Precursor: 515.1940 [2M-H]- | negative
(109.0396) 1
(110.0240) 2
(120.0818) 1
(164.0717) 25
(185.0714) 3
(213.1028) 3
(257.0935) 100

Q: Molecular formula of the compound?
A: C14H14N2O3
Q: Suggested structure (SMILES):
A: O=C(O)CCc1ccc(NC(=O)c2ccc[nH]2)cc1
Q: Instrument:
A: Bruker timsTOF Pro 2
Q: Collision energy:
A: stepped 20/40/60 eV
Q: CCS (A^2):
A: 218.7
